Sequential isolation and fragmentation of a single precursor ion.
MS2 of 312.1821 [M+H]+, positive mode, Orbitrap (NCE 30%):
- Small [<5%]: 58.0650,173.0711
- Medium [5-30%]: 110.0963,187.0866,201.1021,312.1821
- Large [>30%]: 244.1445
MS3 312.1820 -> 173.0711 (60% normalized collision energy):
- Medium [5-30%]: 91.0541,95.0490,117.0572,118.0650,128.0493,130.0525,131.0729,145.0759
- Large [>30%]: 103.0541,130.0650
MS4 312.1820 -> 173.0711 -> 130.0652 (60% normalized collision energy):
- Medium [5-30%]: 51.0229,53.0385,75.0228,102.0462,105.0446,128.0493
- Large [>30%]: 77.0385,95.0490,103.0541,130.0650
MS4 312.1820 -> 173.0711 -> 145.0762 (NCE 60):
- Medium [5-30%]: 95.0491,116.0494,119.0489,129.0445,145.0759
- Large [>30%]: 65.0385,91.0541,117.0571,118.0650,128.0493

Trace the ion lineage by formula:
C17H22N5O+ -(C7H13N3)-> C10H9N2O+ -(CHNO)-> C9H8N+
C17H22N5O+ -(C7H13N3)-> C10H9N2O+ -(CO)-> C9H9N2+
Identify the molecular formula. C17H21N5O
Propose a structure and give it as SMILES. O=c1[nH]c2ccccc2n1C1CCN(CCn2cccn2)CC1
